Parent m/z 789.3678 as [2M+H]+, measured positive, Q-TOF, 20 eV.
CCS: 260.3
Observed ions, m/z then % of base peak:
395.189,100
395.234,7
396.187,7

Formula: C19H24F2N4O3. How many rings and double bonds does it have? 9.
